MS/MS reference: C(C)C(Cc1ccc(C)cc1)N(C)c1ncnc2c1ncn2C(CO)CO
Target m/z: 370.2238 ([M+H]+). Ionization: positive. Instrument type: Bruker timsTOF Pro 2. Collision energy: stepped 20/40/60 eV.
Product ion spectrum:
strong (>30%): 105.0703 150.0777 224.1149 370.2246
weak (<5%): 94.0404 103.0549 123.0671
Collision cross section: 185.9
